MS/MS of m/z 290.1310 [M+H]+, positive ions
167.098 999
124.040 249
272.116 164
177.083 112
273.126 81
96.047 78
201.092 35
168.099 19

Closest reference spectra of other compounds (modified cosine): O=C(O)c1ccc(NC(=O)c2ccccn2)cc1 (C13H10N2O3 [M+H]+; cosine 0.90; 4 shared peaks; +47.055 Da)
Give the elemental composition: C15H16FN3O2
Give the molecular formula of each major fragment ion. 272.116 C15H15FN3O+; 177.083 C10H10FN2+; 167.098 C9H12FN2+; 124.040 C6H6NO2+
Ring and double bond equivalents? 9
Structure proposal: C1CC1Nc1cccc(F)c1NC(=O)Cc1cc(C)on1
Instrument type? Bruker timsTOF Pro 2
Which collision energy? 20 eV
CCS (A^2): 162.8
